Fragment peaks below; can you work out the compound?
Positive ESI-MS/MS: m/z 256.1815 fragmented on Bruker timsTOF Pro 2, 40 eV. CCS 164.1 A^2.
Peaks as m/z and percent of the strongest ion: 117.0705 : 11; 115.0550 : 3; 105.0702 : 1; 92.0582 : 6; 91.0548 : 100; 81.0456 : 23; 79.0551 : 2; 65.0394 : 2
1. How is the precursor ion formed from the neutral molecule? [M+H]+
2. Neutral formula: C16H21N3
3. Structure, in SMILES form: c1ccc(C(CC2CCC2)NCc2ncc[nH]2)cc1
